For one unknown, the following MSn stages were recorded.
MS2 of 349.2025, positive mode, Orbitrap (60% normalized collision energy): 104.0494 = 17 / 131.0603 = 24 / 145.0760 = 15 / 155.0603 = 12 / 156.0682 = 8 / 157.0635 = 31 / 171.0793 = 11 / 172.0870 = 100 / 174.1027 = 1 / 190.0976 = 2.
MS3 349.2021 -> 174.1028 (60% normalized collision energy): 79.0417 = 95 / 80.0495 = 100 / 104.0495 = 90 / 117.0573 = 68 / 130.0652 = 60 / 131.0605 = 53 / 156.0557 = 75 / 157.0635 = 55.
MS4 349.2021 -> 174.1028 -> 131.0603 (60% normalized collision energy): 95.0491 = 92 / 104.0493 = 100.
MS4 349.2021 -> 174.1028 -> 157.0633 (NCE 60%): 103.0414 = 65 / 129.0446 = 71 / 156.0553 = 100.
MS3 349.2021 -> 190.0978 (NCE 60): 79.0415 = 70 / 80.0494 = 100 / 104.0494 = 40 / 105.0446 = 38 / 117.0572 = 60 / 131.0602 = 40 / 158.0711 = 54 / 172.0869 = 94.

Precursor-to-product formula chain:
C21H25N4O+ -(C11H13NO)-> C10H12N3+ -(C2H5N)-> C8H7N2+
C21H25N4O+ -(C11H13NO)-> C10H12N3+ -(CH5)-> C9H7N3+
Adduct: [M+H]+
Formula: C21H24N4O
Smiles: Cn1cc(CNCC2(O)CCCc3ccccc32)c(-c2ccncc2)n1
